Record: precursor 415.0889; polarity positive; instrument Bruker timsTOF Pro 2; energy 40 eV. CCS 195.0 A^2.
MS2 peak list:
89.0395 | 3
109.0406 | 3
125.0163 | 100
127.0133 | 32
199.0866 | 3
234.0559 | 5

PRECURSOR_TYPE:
[M+H]+
Which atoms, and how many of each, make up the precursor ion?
C21H20ClN2O3S+
Which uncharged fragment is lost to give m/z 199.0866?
C9H9ClO2S
Top-ranked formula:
C21H19ClN2O3S
In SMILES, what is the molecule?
O=c1ccc(NS(=O)(=O)c2ccc3c(c2)CCC3)cn1Cc1ccccc1Cl
